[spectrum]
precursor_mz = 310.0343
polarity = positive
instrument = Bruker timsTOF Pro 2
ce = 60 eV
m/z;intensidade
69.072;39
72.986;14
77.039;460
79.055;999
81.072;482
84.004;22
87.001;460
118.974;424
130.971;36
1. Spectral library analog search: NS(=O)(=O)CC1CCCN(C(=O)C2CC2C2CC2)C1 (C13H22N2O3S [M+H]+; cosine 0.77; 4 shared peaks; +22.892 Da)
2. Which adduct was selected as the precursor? [M+H]+
3. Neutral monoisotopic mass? 309.0260
4. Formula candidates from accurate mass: C7H17FNO5PS2 (+0.1 ppm), C16H7NO6 (-1.0 ppm), C11H16ClNO3S2 (+3.3 ppm), C17H11NOS2 (-3.8 ppm); 71 CHNOPSFCl formulas within 10 ppm
5. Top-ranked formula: C11H16ClNO3S2
6. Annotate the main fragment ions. 130.971 C5H4ClS+; 81.072 C6H9+; 79.055 C6H7+; 69.072 C5H9+
7. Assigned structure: Cc1cc(S(=O)(=O)NC2CCCOCC2)sc1Cl
